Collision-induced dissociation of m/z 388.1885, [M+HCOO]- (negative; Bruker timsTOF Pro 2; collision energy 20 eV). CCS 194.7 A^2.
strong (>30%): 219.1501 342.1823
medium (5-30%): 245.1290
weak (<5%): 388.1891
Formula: C19H25N3O3
Precursor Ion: C20H26N3O5-
Neutral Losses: CH2O2 (formic acid from the adduct) to 342.1823
Rdbe: 9
Name: 2-({[(furan-2-yl)methyl]carbamoyl}amino)-N-[2-methyl-2-(3-methylphenyl)propyl]acetamide
Smiles: Cc1cccc(C(C)(C)CNC(=O)CNC(=O)NCc2ccco2)c1
